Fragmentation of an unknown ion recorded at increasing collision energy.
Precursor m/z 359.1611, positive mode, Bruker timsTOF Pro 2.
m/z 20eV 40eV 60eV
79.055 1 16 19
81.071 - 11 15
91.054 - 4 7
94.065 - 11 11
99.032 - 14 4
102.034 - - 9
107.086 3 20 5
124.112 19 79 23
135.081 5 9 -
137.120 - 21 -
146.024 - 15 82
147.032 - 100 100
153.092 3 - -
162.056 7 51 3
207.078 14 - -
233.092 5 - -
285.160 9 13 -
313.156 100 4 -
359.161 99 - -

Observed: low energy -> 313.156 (C18H21N2O3+) base peak; high energy -> 147.032 (C8H5NO2+) base peak.
1. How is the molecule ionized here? [M+H]+
2. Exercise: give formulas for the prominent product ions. 313.156 C18H21N2O3+, 285.160 C17H21N2O2+, 207.078 C10H11N2O3+, 162.056 C9H8NO2+, 147.032 C8H5NO2+, 146.024 C8H4NO2+, 137.120 C9H15N+, 124.112 C8H14N+
3. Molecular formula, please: C19H22N2O5
4. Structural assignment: COc1cc(C#N)ccc1OCC(=O)N1C(C(=O)O)CC2CCCCC21
5. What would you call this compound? 1-[2-(4-cyano-2-methoxyphenoxy)acetyl]-octahydro-1H-indole-2-carboxylic acid
